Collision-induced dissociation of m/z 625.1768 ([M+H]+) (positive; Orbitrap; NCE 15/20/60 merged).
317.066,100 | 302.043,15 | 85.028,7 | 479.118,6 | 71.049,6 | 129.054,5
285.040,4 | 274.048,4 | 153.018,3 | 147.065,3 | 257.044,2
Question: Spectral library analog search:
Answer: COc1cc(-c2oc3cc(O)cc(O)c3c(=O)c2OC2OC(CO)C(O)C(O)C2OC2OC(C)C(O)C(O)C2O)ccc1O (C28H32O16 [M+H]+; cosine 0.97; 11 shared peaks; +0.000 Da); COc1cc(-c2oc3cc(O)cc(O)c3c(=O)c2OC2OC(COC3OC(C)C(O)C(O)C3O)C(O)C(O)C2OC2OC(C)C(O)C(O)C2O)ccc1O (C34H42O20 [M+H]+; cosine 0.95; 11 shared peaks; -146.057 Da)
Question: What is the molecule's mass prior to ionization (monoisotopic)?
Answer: 624.1690
Question: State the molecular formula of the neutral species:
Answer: C28H32O16
Question: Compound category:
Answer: Phenylpropanoids and polyketides > Flavonoids > Flavonoid glycosides
Question: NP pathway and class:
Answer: Shikimates and Phenylpropanoids / Flavonoids
Question: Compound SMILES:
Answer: C1(O)C(OCC2OC(Oc3c(-c4ccc(O)c(OC)c4)oc4cc(O)cc(O)c4c3=O)C(O)C(O)C2O)OC(C)C(O)C1O
Question: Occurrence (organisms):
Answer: Calendula officinalis, Ginkgo biloba, Artemisia capillaris, Nitraria retusa and others
